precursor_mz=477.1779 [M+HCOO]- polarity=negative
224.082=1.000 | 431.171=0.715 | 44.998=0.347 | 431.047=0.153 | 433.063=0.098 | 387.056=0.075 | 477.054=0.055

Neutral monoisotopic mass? 432.1798. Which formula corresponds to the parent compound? C24H24N4O4. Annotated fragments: 431.171 C24H23N4O4-. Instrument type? Orbitrap ID-X. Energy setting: 20% (normalized).
